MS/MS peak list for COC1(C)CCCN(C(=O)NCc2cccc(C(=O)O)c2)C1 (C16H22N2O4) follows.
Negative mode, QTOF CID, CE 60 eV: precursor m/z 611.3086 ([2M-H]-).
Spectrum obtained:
s (over 30%): m/z 104.0510 [C7H6N-],132.0455 [C8H6NO-],229.1354 [C14H17N2O-],305.1515 [C16H21N2O4-]
m (5 to 30%): m/z 96.0824 [C6H10N-],171.1144 [C8H15N2O2-],176.0356 [C9H6NO3-]
w (up to 5%): m/z 139.0880 [C7H11N2O-],261.1607 [C15H21N2O2-],273.1240 [C15H17N2O3-]
